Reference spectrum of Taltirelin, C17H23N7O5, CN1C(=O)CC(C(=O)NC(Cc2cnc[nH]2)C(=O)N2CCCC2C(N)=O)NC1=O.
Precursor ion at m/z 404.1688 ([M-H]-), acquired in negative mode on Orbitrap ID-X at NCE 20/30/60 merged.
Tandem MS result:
41.9981	170	CNO-
108.0563	353	C5H6N3-
113.0717	469	C5H9N2O-
135.0672	508	C6H7N4-
136.0512	424	C6H6N3O-
179.0570	999	C7H7N4O2-
250.1301	957	C11H16N5O2-
293.1358	350	C12H17N6O3-
404.1682	170	C17H22N7O5-
